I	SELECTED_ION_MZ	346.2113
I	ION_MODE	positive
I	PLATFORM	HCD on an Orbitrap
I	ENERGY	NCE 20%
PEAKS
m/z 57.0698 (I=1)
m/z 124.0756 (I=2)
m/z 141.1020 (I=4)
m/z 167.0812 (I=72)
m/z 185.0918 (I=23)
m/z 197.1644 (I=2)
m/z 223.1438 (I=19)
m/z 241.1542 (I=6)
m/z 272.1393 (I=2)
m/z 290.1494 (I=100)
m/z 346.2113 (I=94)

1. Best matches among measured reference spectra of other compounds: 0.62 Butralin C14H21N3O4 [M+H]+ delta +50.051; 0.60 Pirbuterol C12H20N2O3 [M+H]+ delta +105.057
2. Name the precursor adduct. [M+H]+
3. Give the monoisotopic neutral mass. 345.2052
4. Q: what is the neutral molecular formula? C19H27N3O3
5. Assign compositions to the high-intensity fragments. 290.1494 C15H20N3O3+; 223.1438 C12H19N2O2+; 167.0812 C8H11N2O2+
6. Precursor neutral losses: C4H8 (butene) to 290.1494
7. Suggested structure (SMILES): COc1cccc(NC(=O)c2cn(CC(C)C)nc2OCC(C)C)c1
